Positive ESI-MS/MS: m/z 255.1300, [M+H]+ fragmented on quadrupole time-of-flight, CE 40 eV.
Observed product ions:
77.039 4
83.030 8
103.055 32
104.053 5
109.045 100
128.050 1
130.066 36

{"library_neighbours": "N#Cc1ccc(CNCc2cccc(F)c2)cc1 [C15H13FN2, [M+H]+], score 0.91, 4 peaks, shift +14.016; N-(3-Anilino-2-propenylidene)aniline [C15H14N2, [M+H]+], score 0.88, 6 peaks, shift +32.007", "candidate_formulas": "C8H22N4OS2 (-3.1 ppm), C16H15FN2 (+3.1 ppm), C15H20ClF (-4.1 ppm), C6H13F3N8 (+4.7 ppm); 15 CHNOPSFCl formulas within 10 ppm", "formula": "C16H15FN2", "precursor_ion": "C16H16FN2+", "diagnostic_ions": "109.045 = fluorobenzyl; 77.039 = phenyl", "rdbe": "10", "smiles": "CC(NCc1ccc(F)cc1)c1ccc(C#N)cc1", "name": "4-(1-{[(4-fluorophenyl)methyl]amino}ethyl)benzonitrile"}
